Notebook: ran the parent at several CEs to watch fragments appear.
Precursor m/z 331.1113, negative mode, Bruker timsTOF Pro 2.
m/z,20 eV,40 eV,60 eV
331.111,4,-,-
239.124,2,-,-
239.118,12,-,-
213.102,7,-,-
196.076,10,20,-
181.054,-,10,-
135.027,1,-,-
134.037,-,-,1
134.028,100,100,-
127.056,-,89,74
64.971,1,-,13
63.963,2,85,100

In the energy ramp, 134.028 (C4H8NO2S-) starts as the base peak and 63.963 (O2S-) ends as it.
Q: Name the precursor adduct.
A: [M-H]-
Q: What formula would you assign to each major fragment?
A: 239.118 C15H15N2O-; 196.076 C13H10NO-; 181.054 C12H7NO-; 134.028 C4H8NO2S-; 127.056 C10H7-; 64.971 HO2S-; 63.963 O2S-
Q: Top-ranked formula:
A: C17H20N2O3S
Q: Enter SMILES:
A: c1ccc2cccc(C(C)NC(=O)N3CCS(=O)(=O)CC3)c2c1
